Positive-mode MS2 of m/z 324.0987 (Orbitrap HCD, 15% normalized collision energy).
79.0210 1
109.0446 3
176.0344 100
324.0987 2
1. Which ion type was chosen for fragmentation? [M+H]+
2. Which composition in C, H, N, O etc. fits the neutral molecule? C17H13N3O4
3. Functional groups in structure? methoxy; benzene ring
4. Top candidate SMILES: COc1cccc(-c2noc(-c3cccc4c3oc(=O)n4C)n2)c1
